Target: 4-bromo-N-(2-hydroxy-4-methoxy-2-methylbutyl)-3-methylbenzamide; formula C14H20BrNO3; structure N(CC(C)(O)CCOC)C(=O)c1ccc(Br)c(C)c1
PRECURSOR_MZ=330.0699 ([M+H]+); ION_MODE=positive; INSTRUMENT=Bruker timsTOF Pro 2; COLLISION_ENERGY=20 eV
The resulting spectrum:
196.9605 -> I=100
312.0598 -> I=48
280.0340 -> I=33
84.0816 -> I=8
149.0608 -> I=3
330.0707 -> I=2
